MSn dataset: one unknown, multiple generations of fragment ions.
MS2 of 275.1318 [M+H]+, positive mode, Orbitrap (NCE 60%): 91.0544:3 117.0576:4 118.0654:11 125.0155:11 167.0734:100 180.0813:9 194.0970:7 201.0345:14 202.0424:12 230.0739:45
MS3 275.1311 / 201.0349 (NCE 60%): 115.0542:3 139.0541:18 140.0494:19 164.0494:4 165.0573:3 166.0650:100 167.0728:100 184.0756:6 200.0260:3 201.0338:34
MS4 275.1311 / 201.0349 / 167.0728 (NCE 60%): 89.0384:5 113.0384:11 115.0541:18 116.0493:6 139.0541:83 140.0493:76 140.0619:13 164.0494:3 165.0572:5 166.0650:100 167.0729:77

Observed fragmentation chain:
C16H20ClN2+, minus C4H12N gives C12H8ClN+
- Neutral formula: C16H19ClN2
- Elucidated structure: CN(C)CCC(c1ccc(Cl)cc1)c1ccccn1
- Give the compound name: Dexchlorpheniramine
